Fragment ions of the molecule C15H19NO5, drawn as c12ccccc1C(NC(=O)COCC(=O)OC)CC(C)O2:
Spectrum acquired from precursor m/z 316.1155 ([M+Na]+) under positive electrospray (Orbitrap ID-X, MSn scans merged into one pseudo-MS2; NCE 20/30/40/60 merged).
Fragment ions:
m/z: 91.054, relInt: 0.052, id: C7H7+ / m/z: 114.016, relInt: 0.026 / m/z: 147.080, relInt: 0.023 / m/z: 149.012, relInt: 0.021 / m/z: 170.042, relInt: 0.234, id: C5H9NNaO4+ / m/z: 316.116, relInt: 1.000, id: C15H19NNaO5+
